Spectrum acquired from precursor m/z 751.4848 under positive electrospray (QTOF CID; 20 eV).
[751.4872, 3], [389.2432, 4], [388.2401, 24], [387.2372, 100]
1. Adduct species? [2M+Na]+
2. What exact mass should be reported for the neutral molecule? 364.2474
3. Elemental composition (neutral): C19H32N4O3
4. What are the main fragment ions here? 387.2372 C19H32N4NaO3+
